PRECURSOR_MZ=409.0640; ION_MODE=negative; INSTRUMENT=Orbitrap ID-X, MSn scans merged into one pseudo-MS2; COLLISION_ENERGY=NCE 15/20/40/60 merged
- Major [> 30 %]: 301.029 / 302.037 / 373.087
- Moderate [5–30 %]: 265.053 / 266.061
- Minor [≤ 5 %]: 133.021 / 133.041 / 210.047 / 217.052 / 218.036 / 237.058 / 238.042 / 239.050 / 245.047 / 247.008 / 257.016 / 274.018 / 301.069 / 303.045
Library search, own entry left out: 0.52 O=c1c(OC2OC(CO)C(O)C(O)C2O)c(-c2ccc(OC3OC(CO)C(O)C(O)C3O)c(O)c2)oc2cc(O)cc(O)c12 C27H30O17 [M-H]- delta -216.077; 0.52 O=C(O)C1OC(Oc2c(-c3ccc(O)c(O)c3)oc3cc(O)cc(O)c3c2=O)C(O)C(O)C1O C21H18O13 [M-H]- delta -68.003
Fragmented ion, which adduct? [M+Cl]-
Neutral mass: 374.0946
Anyone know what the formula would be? C18H16ClFN4O2
Key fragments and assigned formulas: 373.087 C18H15ClFN4O2-; 303.045 C14H9ClFN4O-; 301.029 C14H7ClFN4O-; 265.053 C14H6FN4O-; 245.047 C14H5N4O-; 237.058 C13H6FN4-
Neutral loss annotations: ClH (hydrogen chloride) to 373.087
Functional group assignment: aniline nitrogen, benzene ring, pyrimidine, aryl fluoride, aryl chloride
Best-matching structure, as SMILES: Nc1cc2c(Nc3ccc(F)c(Cl)c3)ncnc2cc1OC1CCOC1
